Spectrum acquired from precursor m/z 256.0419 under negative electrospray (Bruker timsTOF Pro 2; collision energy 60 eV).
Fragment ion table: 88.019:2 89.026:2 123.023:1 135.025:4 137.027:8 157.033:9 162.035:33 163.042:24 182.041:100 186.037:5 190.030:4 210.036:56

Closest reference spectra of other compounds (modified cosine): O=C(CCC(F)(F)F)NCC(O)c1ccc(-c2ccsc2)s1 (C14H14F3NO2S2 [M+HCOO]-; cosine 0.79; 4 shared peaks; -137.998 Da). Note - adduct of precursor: [M-H]-. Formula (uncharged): C14H8FNO3. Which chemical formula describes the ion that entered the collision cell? C14H7FNO3-. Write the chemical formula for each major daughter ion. 210.036 C13H5FNO-; 190.030 C13H4NO-; 182.041 C12H5FN-; 163.042 C12H5N-; 162.035 C12H4N-. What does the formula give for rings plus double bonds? 11. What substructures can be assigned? carboxylic acid, benzene ring, aryl fluoride. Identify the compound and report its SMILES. O=C(O)c1ccc2noc(-c3ccc(F)cc3)c2c1.
